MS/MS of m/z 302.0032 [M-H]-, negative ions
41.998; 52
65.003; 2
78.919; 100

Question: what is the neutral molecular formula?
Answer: C11H14BrNO4
Question: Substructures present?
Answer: amide; alcohol; furan; aryl bromide
Question: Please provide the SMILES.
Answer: O=C(NCC1(O)CCOCC1)c1ccc(Br)o1
Question: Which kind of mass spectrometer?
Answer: Orbitrap ID-X
Question: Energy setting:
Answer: NCE 60
